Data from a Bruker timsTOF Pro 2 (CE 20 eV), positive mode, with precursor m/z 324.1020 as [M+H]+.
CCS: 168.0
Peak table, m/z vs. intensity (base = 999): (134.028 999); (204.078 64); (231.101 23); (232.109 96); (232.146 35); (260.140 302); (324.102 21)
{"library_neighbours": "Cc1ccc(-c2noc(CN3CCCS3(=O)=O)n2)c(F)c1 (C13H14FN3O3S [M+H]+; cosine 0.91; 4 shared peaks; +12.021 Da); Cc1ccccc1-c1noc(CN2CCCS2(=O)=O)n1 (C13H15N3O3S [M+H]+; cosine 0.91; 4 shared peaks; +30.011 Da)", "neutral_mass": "323.0940", "formula": "C14H17N3O4S", "smiles": "CCOc1ccccc1-c1noc(CN2CCCS2(=O)=O)n1"}
